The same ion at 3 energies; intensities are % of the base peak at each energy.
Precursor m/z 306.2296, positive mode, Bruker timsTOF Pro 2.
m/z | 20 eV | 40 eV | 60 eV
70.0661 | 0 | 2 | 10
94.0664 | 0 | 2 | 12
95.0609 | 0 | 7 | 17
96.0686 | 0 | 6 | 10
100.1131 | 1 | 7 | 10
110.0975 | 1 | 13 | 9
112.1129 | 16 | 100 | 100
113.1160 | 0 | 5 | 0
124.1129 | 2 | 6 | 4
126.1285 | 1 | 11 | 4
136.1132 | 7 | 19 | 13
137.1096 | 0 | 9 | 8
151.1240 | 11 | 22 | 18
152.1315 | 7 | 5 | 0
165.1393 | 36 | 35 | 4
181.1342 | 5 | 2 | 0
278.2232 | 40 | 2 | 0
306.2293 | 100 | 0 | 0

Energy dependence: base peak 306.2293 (C16H28N5O+) at low CE -> 112.1129 (C7H14N+) at high CE.
adduct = [M+H]+
fragments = 112.1129 C7H14N+; 110.0975 C7H12N+; 100.1131 C6H14N+; 94.0664 C6H8N+
formula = C16H27N5O
smiles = C1CN(Cc2cn(CC(=O)NCC3CCC3)nn2)CCC1C
